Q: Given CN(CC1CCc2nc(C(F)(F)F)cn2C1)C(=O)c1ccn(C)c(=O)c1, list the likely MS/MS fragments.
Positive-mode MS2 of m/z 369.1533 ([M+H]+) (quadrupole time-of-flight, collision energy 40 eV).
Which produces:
80.0496=53 = C5H6N+ / 108.0446=100 = C6H6NO+ / 136.0399=394 = C7H6NO2+ / 163.0672=335 / 183.0732=377 = C9H9F2N2+ / 203.0793=145 = C9H10F3N2+ / 266.0923=113 = C15H12N3O2+ / 281.1402=53 = C16H17N4O+ / 286.0987=114 / 301.1465=43 / 309.1345=121 = C17H17N4O2+ / 329.1406=999 = C17H18FN4O2+
Collision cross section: 173.0
